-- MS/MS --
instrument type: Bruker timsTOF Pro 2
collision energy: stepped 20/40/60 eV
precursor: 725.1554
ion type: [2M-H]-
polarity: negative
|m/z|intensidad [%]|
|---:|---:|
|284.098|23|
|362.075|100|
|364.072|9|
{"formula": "C14H19ClFN3O3S", "rdbe": "6", "smiles": "CC(NS(C)(=O)=O)C(=O)NC1CCN(c2ccc(F)c(Cl)c2)C1", "name": "N-[1-(3-chloro-4-fluorophenyl)pyrrolidin-3-yl]-2-methanesulfonamidopropanamide"}
